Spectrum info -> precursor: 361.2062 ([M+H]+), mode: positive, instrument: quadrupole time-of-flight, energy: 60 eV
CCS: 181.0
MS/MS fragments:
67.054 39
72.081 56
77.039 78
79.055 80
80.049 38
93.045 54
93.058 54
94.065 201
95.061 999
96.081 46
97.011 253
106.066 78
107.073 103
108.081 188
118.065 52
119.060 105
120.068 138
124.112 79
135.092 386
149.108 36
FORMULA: C19H28N4OS
SMILES: CCN1CCCC(CN(C)C(=O)Cc2cccs2)C1c1cnn(C)c1
